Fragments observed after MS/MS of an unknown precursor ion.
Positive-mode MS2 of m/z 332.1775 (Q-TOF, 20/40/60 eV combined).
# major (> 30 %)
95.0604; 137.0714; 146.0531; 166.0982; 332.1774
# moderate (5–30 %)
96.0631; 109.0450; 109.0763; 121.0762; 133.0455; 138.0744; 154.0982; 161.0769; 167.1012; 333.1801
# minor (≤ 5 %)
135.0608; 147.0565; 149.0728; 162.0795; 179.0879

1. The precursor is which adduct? [M+H]+
2. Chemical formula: C18H22FN3O2
3. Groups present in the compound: amide, benzene ring, pyrazole, aryl fluoride
4. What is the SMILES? Cn1nccc1CCC(=O)NCC1CCOC1c1ccc(F)cc1
